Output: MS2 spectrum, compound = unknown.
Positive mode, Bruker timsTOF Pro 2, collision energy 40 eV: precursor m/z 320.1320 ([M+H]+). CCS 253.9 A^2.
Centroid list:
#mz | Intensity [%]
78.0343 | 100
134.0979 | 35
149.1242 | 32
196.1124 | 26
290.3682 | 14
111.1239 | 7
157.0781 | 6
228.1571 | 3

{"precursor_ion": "C17H22NO3S+", "fragments": "134.0979 C9H12N+", "formula": "C17H21NO3S", "rdbe": "8", "groups": "methoxy, aniline nitrogen, sulfonamide, benzene ring", "smiles": "CCN(c1cc(C)ccc1C)S(=O)(=O)c1ccccc1OC"}
